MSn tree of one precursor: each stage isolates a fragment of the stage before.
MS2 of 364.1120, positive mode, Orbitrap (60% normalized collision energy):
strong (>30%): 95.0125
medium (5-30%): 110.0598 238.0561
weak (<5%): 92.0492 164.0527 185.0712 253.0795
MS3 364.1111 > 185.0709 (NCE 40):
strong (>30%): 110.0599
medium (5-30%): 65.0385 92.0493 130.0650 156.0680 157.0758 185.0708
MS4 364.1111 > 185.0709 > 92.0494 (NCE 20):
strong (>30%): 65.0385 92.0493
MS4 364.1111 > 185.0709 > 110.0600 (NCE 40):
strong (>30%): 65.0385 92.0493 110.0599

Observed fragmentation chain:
C20H18N3O2S+ -(C9H9NOS)-> C11H9N2O+ -(C5H3NO)-> C6H6N+
ADDUCT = [M+H]+
FORMULA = C20H17N3O2S
SMILES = CCc1ccc2nc(N(Cc3ccccn3)C(=O)c3ccco3)sc2c1
